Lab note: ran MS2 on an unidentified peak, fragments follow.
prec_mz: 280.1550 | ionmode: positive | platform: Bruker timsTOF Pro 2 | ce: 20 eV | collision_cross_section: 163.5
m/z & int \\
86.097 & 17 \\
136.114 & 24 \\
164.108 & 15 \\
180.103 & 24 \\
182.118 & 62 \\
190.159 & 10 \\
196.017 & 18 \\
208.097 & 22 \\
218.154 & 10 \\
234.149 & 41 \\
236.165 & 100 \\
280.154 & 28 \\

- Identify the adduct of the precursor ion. [M+H-H2O]+
- Formula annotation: C15H23NO5
- Best-matching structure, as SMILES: O=C(OC1CCC1)N1CCCC(O)(C2(C(=O)O)CCC2)C1
- Identify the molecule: 1-[1-(cyclobutoxycarbonyl)-3-hydroxypiperidin-3-yl]cyclobutane-1-carboxylic acid
